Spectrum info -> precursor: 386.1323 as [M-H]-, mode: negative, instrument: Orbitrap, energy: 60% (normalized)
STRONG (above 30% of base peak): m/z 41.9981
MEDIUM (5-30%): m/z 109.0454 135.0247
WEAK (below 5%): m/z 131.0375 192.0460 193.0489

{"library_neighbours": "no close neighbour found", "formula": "C20H19F2N3O3", "fragments": "135.0247 C8H4FO-; 109.0454 C7H6F-; 41.9981 CNO-"}
